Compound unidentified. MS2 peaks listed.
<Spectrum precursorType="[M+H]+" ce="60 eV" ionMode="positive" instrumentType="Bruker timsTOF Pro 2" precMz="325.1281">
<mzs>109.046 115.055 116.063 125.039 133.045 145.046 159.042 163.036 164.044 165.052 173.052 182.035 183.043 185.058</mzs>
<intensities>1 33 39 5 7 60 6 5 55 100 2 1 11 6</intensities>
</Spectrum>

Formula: C15H15F3N4O
Smiles: C(CC(=O)NC1CC1c1ccccc1C(F)(F)F)n1ccnn1
Name: 3-(1H-1,2,3-triazol-1-yl)-N-{2-[2-(trifluoromethyl)phenyl]cyclopropyl}propanamide
